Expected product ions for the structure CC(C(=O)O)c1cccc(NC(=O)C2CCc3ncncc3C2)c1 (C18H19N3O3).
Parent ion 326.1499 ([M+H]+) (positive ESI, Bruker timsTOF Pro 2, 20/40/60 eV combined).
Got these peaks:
large: 133.076, 326.150, 280.145. medium: 131.061, 161.071, 106.066, 79.055, 118.053. small: 77.039, 120.081, 104.050, 119.060.
